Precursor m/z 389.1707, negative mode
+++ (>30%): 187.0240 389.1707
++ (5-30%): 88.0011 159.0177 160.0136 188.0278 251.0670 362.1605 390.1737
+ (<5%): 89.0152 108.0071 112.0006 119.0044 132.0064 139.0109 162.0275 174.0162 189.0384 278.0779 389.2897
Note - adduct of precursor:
[M-H]-
Assigned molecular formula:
C19H21F3N6
Structure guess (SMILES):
c1(C(F)(F)F)nnc2ccc(NCc3ccc(CN4CCCCC4)cc3)nn12
Which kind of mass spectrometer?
Bruker timsTOF Pro 2
Energy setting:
20/40/60 eV combined
CCS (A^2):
200.6
